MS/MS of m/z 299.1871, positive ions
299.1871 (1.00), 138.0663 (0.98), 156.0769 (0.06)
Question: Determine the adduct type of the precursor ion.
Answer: [M+H]+
Question: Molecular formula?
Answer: C17H22N4O
Question: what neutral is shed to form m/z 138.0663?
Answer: C11H15N
Question: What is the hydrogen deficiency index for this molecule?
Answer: 9
Question: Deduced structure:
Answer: C1CCCc2ccccc2N(C(=O)c2nn(CC)nc2C)C1
Question: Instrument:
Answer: Orbitrap ID-X
Question: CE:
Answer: NCE 20%
